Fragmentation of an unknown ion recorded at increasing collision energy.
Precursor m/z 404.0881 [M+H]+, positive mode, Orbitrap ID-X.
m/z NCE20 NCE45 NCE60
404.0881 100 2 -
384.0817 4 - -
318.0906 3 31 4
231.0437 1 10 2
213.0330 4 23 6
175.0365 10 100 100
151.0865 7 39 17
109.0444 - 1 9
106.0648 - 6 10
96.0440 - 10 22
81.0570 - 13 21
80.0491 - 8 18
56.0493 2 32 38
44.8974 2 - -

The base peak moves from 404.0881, C16H17F3N3O4S+, at the lowest energy to 175.0365, C8H6F3O+, at the highest.
1. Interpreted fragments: 318.0906 C15H16N3O3S+; 213.0330 C8H9N2O3S+; 175.0365 C8H6F3O+; 151.0865 C8H11N2O+; 81.0570 C5H7N+; 80.0491 C5H6N+; 56.0493 C3H6N+
2. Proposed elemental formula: C16H16F3N3O4S
3. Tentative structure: O=C1NCCCn2cc(S(=O)(=O)NCc3ccc(OC(F)(F)F)cc3)cc21
4. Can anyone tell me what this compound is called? 1-OXO-N-{[4-(TRIFLUOROMETHOXY)PHENYL]METHYL}-1H,2H,3H,4H,5H-PYRROLO[1,2-A][1,4]DIAZEPINE-8-SULFONAMIDE
